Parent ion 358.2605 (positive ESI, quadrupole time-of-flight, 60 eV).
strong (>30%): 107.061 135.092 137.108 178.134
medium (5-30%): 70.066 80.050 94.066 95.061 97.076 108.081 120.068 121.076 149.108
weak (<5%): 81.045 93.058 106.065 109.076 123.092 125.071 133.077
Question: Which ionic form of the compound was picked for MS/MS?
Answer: [M+H]+
Question: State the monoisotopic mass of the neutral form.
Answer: 357.2529
Question: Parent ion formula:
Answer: C20H32N5O+
Question: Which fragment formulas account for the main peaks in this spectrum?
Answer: 178.134 C10H16N3+; 137.108 C8H13N2+; 135.092 C8H11N2+; 107.061 C6H7N2+; 95.061 C5H7N2+
Question: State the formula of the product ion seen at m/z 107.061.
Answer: C6H7N2+
Question: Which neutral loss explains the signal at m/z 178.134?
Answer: C10H16N2O
Question: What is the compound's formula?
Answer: C20H31N5O
Question: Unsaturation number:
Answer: 8
Question: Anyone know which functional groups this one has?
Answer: tertiary amine, piperidine, pyrazole
Question: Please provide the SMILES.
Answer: CCn1cc(C2OCCCC2CN2CCC(c3ccnn3C)CC2)cn1
